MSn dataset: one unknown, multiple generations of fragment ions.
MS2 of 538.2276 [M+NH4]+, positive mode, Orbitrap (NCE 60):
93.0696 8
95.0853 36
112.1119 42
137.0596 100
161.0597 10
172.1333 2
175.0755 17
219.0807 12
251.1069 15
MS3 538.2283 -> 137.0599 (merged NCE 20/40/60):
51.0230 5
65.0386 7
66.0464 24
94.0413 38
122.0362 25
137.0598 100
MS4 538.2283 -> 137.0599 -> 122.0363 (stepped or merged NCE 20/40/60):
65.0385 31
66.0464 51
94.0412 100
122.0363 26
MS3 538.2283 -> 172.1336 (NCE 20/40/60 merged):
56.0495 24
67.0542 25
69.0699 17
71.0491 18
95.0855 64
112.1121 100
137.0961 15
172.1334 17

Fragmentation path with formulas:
C26H36NO11+ -(C18H27NO9)-> C8H9O2+ -(CH3)-> C7H6O2+
formula: C26H32O11
smiles: COc1cc(C2Oc3c(OC)cc(C=CCO)cc3C2CO)ccc1OC1OC(CO)C(O)C(O)C1O
name: Dehydrodiconiferyl alcohol 4-O-beta-D-glucopyranoside
reported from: Pedicularis torta, Pedicularis longiflora
